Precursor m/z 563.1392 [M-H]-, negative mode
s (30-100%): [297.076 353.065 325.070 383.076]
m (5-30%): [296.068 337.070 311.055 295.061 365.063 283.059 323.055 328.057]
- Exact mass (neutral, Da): 564.1479
- What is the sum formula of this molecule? C26H28O14
- Can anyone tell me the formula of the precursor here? C26H27O14-
- Which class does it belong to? Flavonoids / Flavonoid glycosides
- Biosynthesis-based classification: Shikimates and Phenylpropanoids > Flavonoids > Flavones
- Enter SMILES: O=c1cc(-c2ccc(O)cc2)oc2c(C3OC(CO)C(O)C(O)C3O)c(O)c(C3OCC(O)C(O)C3O)c(O)c12
- Assigned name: isoschaftoside
- What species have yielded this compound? Passiflora incarnata, Vicia faba, Vitex polygama and others
- Which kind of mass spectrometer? Orbitrap ID-X
- CE: NCE 60%
